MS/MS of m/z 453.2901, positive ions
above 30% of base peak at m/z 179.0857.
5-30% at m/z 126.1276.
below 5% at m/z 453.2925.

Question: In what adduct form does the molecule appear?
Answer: [M+H]+
Question: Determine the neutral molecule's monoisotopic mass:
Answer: 452.2828
Question: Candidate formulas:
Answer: C31H36N2O (+0.1 ppm), C18H35F3N8O2 (-1.5 ppm), C26H36F4N2 (+3.0 ppm), C25H41ClN2O3 (+5.0 ppm), C16H37FN10O2S (+5.0 ppm); 38 CHNOPSFCl formulas within 5 ppm
Question: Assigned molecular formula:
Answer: C31H36N2O
Question: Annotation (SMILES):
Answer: Cc1cc(C)c(NC(=O)N(Cc2ccc3c(c2)Cc2ccccc2-3)C2CCCCCC2)c(C)c1
Question: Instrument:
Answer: Orbitrap ID-X
Question: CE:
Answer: NCE 30
